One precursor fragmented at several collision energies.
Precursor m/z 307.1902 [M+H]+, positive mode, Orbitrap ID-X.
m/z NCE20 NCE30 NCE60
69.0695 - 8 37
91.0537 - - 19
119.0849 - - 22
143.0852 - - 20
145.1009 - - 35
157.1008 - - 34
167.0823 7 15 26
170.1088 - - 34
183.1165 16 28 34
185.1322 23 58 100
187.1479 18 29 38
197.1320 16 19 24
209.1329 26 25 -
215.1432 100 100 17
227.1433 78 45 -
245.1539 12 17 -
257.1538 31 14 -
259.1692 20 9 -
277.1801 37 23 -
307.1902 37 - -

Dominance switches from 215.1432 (C15H19O+) to 185.1322 (C14H17+) across the collision energy range.
fragments: 277.1801 C17H25O3+, 259.1692 C17H23O2+, 257.1538 C17H21O2+, 245.1539 C16H21O2+, 227.1433 C16H19O+, 215.1432 C15H19O+, 209.1329 C16H17+, 197.1320 C15H17+
formula: C18H26O4
smiles: C1(=O)C=C(C)C(C)(CCC(=O)OC)C2CCCC3COCC132
